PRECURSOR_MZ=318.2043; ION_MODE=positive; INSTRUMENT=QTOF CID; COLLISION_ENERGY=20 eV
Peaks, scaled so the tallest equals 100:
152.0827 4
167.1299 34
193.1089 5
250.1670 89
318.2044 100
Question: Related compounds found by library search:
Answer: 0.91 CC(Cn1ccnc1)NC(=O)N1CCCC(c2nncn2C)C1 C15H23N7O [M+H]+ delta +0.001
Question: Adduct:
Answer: [M+H]+
Question: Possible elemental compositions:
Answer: C12H24FN7O2 (-1.7 ppm), C15H23N7O (+1.9 ppm), C20H25F2N (+4.8 ppm); 15 CHNOPSFCl formulas within 10 ppm
Question: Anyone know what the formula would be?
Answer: C15H23N7O
Question: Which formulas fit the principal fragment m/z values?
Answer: 250.1670 C12H20N5O+, 193.1089 C9H13N4O+, 167.1299 C8H15N4+
Question: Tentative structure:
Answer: Cn1cnnc1C1CCCN(C(=O)NCCCn2ccnc2)C1
